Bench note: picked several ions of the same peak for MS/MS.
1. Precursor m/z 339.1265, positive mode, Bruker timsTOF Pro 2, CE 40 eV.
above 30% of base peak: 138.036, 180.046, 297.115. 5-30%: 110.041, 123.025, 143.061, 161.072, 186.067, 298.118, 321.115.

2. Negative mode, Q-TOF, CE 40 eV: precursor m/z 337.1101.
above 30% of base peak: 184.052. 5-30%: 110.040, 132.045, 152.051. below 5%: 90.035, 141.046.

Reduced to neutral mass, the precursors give 338.1192 from 339.1265 as [M+H]+, 338.1174 from 337.1101 as [M-H]-.
{"formula": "C18H15FN4O2", "fragments": "from the [M-H]- precursor, 184.052 C10H6N3O-, 141.046 C9H5N2-, 132.045 C8H6NO-, 110.040 C6H5FN-, 90.035 C6H4N-", "smiles": "CC(=O)Nc1ccc(F)c(C(=O)Nc2cccc(-c3ncc[nH]3)c2)c1"}
